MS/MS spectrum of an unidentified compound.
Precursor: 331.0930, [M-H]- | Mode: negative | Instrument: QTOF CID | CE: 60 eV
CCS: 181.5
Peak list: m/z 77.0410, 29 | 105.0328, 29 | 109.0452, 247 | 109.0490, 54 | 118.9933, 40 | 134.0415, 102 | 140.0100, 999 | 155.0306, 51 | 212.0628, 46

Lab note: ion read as [M-H]-, so M = 331.0930 + 1.0073 = 332.1003 Da.
My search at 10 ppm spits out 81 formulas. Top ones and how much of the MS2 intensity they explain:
C10H17FN8S2 +0.3 ppm, 97%
C14H18F2N2O3S -1.0 ppm, 97%
C17H17FN2O2S +2.4 ppm, 97%
C16H22ClFO2S -3.1 ppm, 95%
C13H17FN2O7 -5.1 ppm, 94%
Fragment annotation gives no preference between C17H17FN2O2S and C10H17FN8S2; C17H17FN2O2S is the formula (+2.4 ppm, RDBE 10).
So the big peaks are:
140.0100 C7H5FS-, loss of C10H11N2O2
134.0415 C8H5FN-, loss of C9H11NO2S
109.0452 C7H6F-, loss of C10H10N2O2S
Interpreted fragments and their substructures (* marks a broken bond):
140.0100 *SCc1cc(*)ccc1F
109.0452 *Cc1cc(*)ccc1F
Best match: CSCc1cc(C(=O)NC(C(N)=O)c2ccccc2)ccc1F [C17H17FN2O2S]
